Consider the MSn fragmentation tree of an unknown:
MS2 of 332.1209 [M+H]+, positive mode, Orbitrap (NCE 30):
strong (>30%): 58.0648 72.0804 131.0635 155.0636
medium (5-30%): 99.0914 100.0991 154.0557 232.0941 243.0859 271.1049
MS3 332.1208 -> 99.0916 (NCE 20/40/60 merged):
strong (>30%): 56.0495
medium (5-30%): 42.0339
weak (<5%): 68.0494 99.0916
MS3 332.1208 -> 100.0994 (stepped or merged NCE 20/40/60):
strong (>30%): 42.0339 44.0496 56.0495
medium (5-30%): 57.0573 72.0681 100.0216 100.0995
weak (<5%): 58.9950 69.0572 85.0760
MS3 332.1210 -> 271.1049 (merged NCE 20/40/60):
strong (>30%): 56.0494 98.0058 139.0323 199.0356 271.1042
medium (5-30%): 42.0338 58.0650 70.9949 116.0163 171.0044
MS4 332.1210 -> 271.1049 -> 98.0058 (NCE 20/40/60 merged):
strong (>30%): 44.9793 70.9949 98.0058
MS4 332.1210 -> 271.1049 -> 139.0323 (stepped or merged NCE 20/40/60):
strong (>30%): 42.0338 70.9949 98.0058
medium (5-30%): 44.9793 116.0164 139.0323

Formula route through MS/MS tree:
C12H22N5O2S2+ -(C7H11N3O2S2)-> C5H11N2+
C12H22N5O2S2+ -(C7H10N3O2S2)-> C5H12N2+
C12H22N5O2S2+ -(CH3NO2)-> C11H19N4S2+ -(C7H15N3S)-> C4H4NS+
C12H22N5O2S2+ -(CH3NO2)-> C11H19N4S2+ -(C5H12N2S)-> C6H7N2S+
What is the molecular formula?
C12H21N5O2S2
Structure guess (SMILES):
CN(C)Cc1nc(CSCCNC(=C[N+](=O)[O-])NC)cs1
Record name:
Axid Ar
